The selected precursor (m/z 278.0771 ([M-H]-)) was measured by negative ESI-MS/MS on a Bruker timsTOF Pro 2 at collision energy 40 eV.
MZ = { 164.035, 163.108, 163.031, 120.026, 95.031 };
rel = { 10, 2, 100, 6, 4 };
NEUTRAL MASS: 279.0842
CANDIDATE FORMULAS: C5H16ClF2N7S (-0.3 ppm), C13H14FN3OS (+0.8 ppm), C10H12F3N3O3 (+4.7 ppm), C9H14FN3O6 (-8.2 ppm); 29 CHNOPSFCl formulas within 10 ppm
FORMULA: C13H14FN3OS
SMILES: CC(C)(C)c1nsc(NC(=O)c2cccc(F)c2)n1
